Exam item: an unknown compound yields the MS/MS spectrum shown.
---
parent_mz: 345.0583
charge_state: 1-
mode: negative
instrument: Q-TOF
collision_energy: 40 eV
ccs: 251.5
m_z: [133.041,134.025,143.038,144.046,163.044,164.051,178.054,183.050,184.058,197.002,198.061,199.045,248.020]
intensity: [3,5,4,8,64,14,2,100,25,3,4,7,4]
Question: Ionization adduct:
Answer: [M-H]-
Question: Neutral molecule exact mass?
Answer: 346.0660
Question: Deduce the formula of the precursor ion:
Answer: C11H11F2N6O3S-
Question: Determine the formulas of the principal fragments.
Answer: 248.020 C9H8F2NO3S-, 184.058 C9H8F2NO-, 144.046 C9H6NO-
Question: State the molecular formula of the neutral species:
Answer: C11H12F2N6O3S
Question: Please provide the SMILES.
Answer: n1(C)nnc(NS(=O)(=O)c2ccc(NC(=O)C(C)(F)F)cc2)n1
